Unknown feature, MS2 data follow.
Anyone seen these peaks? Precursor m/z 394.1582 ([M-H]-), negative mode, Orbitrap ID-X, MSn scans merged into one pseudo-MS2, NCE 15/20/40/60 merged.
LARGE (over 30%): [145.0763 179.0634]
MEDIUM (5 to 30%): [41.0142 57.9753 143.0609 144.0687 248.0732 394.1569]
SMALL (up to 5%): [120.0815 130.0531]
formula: C22H25N3O2S
groups: amide; aniline nitrogen; thioether; benzene ring
smiles: Cc1cc(C)c(NC(=O)CC2SC(Nc3ccc(C)c(C)c3)=NC2=O)c(C)c1
